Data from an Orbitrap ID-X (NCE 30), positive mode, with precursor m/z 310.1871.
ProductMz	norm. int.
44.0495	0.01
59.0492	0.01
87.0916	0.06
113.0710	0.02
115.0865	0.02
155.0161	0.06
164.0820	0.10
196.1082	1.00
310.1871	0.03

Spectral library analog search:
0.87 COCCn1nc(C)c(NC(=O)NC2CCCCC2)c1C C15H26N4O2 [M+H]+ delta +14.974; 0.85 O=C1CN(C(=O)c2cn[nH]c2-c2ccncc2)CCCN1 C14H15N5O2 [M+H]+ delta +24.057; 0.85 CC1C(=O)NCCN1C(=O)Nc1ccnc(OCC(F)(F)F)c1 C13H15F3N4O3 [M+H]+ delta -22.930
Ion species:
[M+H]+
Molecular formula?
C14H23N5O3
Which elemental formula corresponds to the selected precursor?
C14H24N5O3+
Which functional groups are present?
lactam; methoxy; urea; piperazine; pyrazole
Annotated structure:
COCCn1nc(C)c(NC(=O)N2CCNC(=O)C2C)c1C
